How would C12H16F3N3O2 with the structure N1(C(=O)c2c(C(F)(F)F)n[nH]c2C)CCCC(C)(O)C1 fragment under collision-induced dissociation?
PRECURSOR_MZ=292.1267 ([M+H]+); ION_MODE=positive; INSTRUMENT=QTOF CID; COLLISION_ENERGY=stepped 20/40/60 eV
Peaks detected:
intense: [98.0969 / 177.0275]
moderate: [75.0047 / 101.0203 / 157.0213 / 254.1102 / 274.1163]
faint: [70.0661 / 115.9951 / 134.0219 / 292.1275]
CCS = 157.4
